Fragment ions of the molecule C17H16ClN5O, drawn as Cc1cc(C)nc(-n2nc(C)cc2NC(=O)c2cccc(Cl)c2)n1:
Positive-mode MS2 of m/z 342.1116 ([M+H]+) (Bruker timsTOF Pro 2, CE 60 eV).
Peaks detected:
# >30%
110.9997 [C6H4Cl+]
# 5-30%
138.9948 [C7H4ClO+] 75.0230 [C6H3+] 218.0477 [C11H9ClN3+] 74.0151 [C6H2+]
# <5%
139.0060
Ion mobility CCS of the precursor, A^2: 177.8
